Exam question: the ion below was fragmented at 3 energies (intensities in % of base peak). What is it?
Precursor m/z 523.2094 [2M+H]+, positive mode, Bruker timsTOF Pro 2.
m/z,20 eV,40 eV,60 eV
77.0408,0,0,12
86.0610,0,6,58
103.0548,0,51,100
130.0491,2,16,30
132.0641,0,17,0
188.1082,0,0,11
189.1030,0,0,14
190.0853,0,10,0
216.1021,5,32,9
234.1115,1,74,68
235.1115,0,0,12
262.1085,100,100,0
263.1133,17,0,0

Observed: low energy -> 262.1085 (C14H16NO4+) base peak; high energy -> 103.0548 (C8H7+) base peak.
FRAGMENTS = 262.1085 C14H16NO4+; 234.1115 C13H16NO3+; 216.1021 C13H14NO2+; 190.0853 C11H12NO2+; 188.1082 C12H14NO+; 132.0641 C5H10NO3+; 130.0491 C5H8NO3+; 103.0548 C8H7+
FORMULA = C14H15NO4
SMILES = C(=O)(C1Cc2ccccc21)N1CCOCC1C(=O)O
NAME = 4-{bicyclo[4.2.0]octa-1,3,5-triene-7-carbonyl}morpholine-3-carboxylic acid
